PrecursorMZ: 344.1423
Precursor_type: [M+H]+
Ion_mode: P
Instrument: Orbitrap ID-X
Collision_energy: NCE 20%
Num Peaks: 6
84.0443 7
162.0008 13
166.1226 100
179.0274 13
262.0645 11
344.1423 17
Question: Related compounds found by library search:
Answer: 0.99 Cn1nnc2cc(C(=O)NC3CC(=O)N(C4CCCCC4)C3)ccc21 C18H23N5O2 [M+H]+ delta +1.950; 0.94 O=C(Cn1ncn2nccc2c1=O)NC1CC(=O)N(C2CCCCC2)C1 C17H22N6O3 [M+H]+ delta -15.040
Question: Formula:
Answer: C18H21N3O2S
Question: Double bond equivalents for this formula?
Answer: 10
Question: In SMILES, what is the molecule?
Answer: O=C(NC1CC(=O)N(C2CCCCC2)C1)c1cnc2ccsc2c1
